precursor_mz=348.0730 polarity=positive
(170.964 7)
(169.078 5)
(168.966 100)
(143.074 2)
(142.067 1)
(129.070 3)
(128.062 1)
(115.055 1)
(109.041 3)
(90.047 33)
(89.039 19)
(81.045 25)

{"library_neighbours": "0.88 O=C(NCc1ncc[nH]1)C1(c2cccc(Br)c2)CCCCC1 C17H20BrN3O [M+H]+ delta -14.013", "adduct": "[M+H]+", "formula": "C16H18BrN3O", "fragments": "168.966 C7H6Br+; 90.047 C7H6+; 89.039 C7H5+; 81.045 C4H5N2+", "groups": "amide; benzene ring; pyrazole; aryl bromide", "smiles": "c1(CC(=O)N(Cc2cccc(Br)c2)CC2CC2)ccn[nH]1", "instrument": "Bruker timsTOF Pro 2", "collision_energy": "60 eV", "ccs": "175.1"}
